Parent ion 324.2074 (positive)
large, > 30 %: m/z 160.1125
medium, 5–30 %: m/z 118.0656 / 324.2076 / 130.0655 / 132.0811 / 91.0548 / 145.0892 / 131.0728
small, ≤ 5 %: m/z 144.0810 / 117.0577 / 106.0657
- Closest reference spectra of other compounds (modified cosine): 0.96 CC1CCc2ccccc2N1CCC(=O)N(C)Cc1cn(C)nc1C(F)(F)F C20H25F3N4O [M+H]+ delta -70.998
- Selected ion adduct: [M+H]+
- Candidate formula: C20H25N3O
- Major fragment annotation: 160.1125 C11H14N+, 145.0892 C10H11N+, 132.0811 C9H10N+, 131.0728 C9H9N+, 130.0655 C9H8N+, 118.0656 C8H8N+, 91.0548 C7H7+
- What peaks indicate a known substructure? 91.0548 = benzyl/tropylium
- rdbe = 10
- Annotation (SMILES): c1ccc2c(c1)CCC(C)N2CCC(=O)NCc1cncc(C)c1
- What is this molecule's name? 3-(2-methyl-1,2,3,4-tetrahydroquinolin-1-yl)-N-[(5-methylpyridin-3-yl)methyl]propanamide
- Instrument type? Bruker timsTOF Pro 2
- Energy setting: 20/40/60 eV combined
- Collision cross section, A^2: 183.5
